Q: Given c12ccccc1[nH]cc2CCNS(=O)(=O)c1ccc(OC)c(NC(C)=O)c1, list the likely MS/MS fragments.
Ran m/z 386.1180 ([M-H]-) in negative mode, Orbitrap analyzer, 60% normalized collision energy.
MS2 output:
```text
186.009=1.00
211.017=0.69 (C8H7N2O3S-)
212.996=0.38
201.032=0.28 (C7H9N2O3S-)
122.048=0.27
147.055=0.12
79.980=0.10 (H2NO2S-)
164.058=0.10
77.965=0.06 (NO2S-)
169.990=0.03
132.044=0.03 (C8H6NO-)
194.998=0.03 (C8H5NO3S-)
```
